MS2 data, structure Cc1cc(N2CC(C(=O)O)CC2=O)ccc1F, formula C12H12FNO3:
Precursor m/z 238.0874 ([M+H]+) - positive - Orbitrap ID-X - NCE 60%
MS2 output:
> 30 %: 138.0709
5–30 %: 109.0444, 110.0522, 111.0600, 136.0554
≤ 5 %: 91.0538, 125.0631, 162.0708
